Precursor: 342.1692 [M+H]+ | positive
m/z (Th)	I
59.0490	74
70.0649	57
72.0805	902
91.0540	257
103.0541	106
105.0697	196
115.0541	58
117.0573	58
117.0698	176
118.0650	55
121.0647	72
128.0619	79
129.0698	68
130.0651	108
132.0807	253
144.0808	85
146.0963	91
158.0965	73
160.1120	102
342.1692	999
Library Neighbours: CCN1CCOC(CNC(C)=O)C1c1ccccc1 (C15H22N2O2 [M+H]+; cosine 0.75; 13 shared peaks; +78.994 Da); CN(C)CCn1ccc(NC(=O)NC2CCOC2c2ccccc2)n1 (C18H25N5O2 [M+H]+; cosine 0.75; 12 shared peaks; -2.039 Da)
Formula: C20H23NO4
Smiles: CC1CN(CCOc2cccc(C(=O)O)c2)CC(c2ccccc2)O1
Instrument: Orbitrap ID-X
Collision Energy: merged NCE 20/45/60
